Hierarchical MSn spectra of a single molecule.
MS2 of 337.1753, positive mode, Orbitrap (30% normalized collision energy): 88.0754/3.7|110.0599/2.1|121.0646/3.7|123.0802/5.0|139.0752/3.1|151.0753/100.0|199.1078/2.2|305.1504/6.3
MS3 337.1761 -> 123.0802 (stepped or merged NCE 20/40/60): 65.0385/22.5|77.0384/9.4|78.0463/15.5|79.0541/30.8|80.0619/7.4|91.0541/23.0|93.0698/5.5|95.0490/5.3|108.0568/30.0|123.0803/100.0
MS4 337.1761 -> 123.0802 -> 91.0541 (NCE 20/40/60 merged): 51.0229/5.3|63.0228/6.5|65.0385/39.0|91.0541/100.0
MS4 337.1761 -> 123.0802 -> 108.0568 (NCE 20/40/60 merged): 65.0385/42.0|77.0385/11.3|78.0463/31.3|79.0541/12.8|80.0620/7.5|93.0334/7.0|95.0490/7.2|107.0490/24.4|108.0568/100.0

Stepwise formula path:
C17H25N2O5+ -(C9H14N2O4)-> C8H11O+ -(CH4O)-> C7H7+
C17H25N2O5+ -(C9H14N2O4)-> C8H11O+ -(CH3)-> C7H8O+
- Which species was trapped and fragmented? [M+H]+
- Formula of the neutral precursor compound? C17H24N2O5
- Structure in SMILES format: COCCN1CC(C(=O)NCc2cc(OC)ccc2OC)CC1=O
- Name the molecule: N-(2,5-DIMETHOXYBENZYL)-1-(2-METHOXYETHYL)-5-OXO-3-PYRROLIDINECARBOXAMIDE
